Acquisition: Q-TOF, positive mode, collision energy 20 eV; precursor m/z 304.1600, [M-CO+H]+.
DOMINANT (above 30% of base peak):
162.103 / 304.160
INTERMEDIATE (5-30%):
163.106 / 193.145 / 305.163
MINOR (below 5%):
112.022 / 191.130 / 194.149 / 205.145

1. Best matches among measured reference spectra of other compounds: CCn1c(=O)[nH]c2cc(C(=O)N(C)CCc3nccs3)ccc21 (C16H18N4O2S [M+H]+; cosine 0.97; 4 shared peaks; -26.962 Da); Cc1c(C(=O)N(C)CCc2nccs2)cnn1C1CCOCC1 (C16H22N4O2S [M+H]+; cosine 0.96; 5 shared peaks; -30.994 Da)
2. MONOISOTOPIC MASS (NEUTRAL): 331.1467
3. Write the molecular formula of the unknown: C16H21N5OS
4. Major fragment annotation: 162.103 C9H12N3+, 112.022 C5H6NS+
5. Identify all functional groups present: urea, pyridine, piperazine, thiazole
6. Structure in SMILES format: C(=O)(Nc1nc(CC)c(C)s1)N1CCN(c2ccccn2)CC1
